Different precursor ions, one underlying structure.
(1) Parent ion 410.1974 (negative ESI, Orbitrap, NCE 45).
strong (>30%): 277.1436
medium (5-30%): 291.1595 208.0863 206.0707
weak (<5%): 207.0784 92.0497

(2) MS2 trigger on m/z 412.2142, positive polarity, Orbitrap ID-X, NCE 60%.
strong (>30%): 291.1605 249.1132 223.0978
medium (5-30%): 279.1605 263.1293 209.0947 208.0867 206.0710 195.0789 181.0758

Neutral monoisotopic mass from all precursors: 411.2047 from 410.1974 as [M-H]-; 411.2069 from 412.2142 as [M+H]+.
{"formula": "C25H25N5O", "fragments": "from the [M-H]- precursor, 291.1595 C18H19N4-; 277.1436 C17H17N4-; 208.0863 C13H10N3-; 207.0784 C13H9N3-; 206.0707 C13H8N3-", "smiles": "c1(-c2ccccc2)cn(CC(=O)Nc2ccccc2)c2c(N3CCCCC3)ncnc12", "name": "N-PHENYL-2-[7-PHENYL-4-(PIPERIDIN-1-YL)-5H-PYRROLO[3,2-D]PYRIMIDIN-5-YL]ACETAMIDE"}
